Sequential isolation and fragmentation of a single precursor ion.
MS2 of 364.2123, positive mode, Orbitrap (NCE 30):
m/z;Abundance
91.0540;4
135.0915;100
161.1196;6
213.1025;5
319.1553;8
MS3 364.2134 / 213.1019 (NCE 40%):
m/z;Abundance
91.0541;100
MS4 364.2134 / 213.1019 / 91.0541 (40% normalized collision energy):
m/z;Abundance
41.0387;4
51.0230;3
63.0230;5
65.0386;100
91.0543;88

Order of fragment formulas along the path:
C21H26N5O+, minus C8H13N3 gives C13H13N2O+, minus C6H6N2O gives C7H7+
adduct: [M+H]+
formula: C21H25N5O
smiles: CCc1c(C(=O)NC2CCCc3nn(C)cc32)cnn1Cc1ccccc1
